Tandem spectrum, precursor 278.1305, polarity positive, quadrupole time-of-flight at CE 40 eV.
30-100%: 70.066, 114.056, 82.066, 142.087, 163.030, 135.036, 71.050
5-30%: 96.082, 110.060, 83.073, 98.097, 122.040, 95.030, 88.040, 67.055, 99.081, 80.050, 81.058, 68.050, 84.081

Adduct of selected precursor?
[M+H]+
Formula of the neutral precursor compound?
C14H16FN3O2
Write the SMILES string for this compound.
c1(F)ccc(-c2noc(N3CCC(OC)CC3)n2)cc1
